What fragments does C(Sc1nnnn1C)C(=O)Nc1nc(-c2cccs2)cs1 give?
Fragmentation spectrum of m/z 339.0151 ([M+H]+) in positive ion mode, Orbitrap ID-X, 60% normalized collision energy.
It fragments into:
|Peak m/z|abundance|annotation|
|---|---|---|
|97.011|16||
|122.006|30||
|139.975|59||
|140.983|33||
|153.978|45||
|165.978|30|C7H4NS2+|
|170.939|17||
|178.973|15|C7H3N2S2+|
|179.981|20|C7H4N2S2+|
|180.989|35|C7H5N2S2+|
|183.005|40|C7H7N2S2+|
|199.966|100||
